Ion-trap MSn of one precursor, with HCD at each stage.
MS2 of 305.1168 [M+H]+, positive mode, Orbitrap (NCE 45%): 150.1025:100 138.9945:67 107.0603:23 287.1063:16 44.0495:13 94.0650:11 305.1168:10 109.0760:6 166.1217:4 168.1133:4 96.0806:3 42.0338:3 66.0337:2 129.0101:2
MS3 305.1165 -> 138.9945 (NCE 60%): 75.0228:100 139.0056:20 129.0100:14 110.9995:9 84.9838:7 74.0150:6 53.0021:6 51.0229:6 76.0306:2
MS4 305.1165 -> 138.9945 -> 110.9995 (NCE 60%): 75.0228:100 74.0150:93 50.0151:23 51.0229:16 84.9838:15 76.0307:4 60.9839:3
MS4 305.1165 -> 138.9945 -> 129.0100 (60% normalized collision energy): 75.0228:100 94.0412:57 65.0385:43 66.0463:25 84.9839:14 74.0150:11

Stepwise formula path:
C15H18ClN4O+ -(C8H14N4)-> C7H4ClO+ -(CO)-> C6H4Cl+
Q: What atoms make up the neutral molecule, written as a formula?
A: C15H17ClN4O
Q: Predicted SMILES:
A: Cc1cc(N(C)C)nc(CNC(=O)c2cccc(Cl)c2)n1
